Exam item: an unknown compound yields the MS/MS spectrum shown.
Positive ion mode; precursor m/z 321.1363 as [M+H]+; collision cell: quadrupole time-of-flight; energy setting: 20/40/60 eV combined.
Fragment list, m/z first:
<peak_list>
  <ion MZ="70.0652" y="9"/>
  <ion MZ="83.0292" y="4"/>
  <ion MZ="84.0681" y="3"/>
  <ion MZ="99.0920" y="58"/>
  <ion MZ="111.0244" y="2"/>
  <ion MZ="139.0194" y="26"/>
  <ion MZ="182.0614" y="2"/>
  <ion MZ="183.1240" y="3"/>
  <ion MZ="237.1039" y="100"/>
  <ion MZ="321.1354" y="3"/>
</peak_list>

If [M+H]+ is correct, the neutral compound is 321.1363 - 1.0073 = 320.1290 Da.
With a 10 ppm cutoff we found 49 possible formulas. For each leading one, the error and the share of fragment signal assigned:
C15H17FN4O3 +1.7 ppm, 100%
C13H22FN2O4P -3.4 ppm, 100%
C10H18ClFN8O +4.4 ppm, 100%
Both C15H17FN4O3 and C13H22FN2O4P annotate the same product ions, yet the formula is C15H17FN4O3 (+1.7 ppm, RDBE 9).
So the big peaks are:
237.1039 C12H14FN2O2+, loss of C3H4N2O
139.0194 C7H4FO2+, loss of C8H14N4O
99.0920 C5H11N2+, loss of C10H7FN2O3
84.0681 C4H8N2+, loss of C11H10FN2O3
83.0292 C5H4F+, loss of C10H14N4O3
70.0652 C4H8N+, loss of C11H10FN3O3
Likely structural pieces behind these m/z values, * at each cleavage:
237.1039 *CN1CCN(C(=O)c2c(O)cccc2F)CC1
139.0194 *C(=O)c1c(O)cccc1F
99.0920 *CN1CCN(*)CC1
84.0681 *N1CCN(*)CC1
Answer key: 3-fluoro-2-{4-[(3-methyl-1,2,4-oxadiazol-5-yl)methyl]piperazine-1-carbonyl}phenol (C15H17FN4O3); SMILES Cc1noc(CN2CCN(C(=O)c3c(O)cccc3F)CC2)n1
